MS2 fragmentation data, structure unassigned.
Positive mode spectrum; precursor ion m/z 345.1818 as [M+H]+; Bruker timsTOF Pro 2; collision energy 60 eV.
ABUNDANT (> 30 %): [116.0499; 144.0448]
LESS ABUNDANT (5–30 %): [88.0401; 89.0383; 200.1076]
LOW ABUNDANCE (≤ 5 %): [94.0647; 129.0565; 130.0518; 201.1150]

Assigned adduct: [M+H]+. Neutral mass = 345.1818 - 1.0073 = 344.1745 Da.
10 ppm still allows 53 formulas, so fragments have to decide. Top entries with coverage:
C20H20N6 -1.2 ppm, 96%
C19H24N2O4 +2.7 ppm, 100%
C19H25ClN4 -6.5 ppm, 96%
The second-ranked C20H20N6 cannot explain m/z 88.0401, whereas C19H24N2O4 assigns it as C3H6NO2+.
C19H24N2O4 was retained as the molecular formula: +2.7 ppm, RDBE 9, best fragment agreement.
What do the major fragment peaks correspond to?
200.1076 C13H14NO+, loss of C6H11NO3
144.0448 C9H6NO+, loss of C10H19NO3
116.0499 C8H6N+, loss of C11H19NO4
88.0401 C3H6NO2+, loss of C16H19NO2
The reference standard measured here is 2-{4-[1-(2-methylpropyl)-1H-indole-3-carbonyl]morpholin-2-yl}acetic acid, C19H24N2O4, C1COC(CC(=O)O)CN1C(=O)c1cn(CC(C)C)c2ccccc12.
